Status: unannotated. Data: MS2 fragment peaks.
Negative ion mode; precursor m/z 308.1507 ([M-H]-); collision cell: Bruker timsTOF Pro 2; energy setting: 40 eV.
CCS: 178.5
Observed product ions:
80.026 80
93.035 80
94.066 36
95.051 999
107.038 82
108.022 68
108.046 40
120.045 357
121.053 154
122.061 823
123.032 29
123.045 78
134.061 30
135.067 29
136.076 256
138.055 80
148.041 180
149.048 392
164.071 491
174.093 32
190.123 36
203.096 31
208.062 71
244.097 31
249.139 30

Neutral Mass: 309.1576
Precursor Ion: C16H22NO5-
Fragments: 164.071 C9H10NO2-; 148.041 C8H6NO2-; 136.076 C8H10NO-; 122.061 C7H8NO-; 121.053 C7H7NO-; 120.045 C7H6NO-; 107.038 C6H5NO-; 95.051 C6H7O-
Formula: C16H23NO5
Rdbe: 6
Smiles: CCOC1CC(NC(=O)c2ccoc2CC)(C(=O)O)C1(C)C
Name: 3-ethoxy-1-(2-ethylfuran-3-amido)-2,2-dimethylcyclobutane-1-carboxylic acid
